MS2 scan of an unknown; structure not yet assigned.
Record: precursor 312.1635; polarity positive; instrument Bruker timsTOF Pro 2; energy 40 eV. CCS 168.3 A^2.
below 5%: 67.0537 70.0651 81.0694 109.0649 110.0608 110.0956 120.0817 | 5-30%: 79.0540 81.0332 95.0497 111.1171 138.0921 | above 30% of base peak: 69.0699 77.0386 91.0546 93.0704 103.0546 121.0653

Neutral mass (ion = [M+H]+): 312.1635 - 1.0073 = 311.1562 Da.
23 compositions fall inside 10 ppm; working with C16H25NO3S (+2.3 ppm; RDBE 5).
Interpreting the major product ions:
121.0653 C8H9O+, loss of C8H17NO2S
103.0546 C8H7+, loss of C8H19NO3S
93.0704 C7H9+, loss of C9H17NO3S
91.0546 C7H7+, loss of C9H19NO3S
69.0699 C5H9+, loss of C11H17NO3S
Record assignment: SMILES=CC1(CS(=O)(=O)N2CCCC2c2ccco2)CCCCC1; formula=C16H25NO3S
